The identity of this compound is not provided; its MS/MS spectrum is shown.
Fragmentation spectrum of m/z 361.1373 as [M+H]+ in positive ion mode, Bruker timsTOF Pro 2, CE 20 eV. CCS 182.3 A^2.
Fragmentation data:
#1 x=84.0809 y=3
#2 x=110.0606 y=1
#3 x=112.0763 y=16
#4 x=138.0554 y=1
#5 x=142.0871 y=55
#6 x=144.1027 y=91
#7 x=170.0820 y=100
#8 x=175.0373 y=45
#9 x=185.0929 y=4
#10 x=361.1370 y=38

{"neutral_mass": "360.1297", "precursor_ion": "C16H20F3N2O4+", "diagnostic_ions": "84.0809 = tetrahydropyridinium (piperidine type)", "formula": "C16H19F3N2O4", "rdbe": "7", "smiles": "C1CN(C(=O)NCc2ccc(OC(F)(F)F)cc2)CCC1C(=O)OC"}
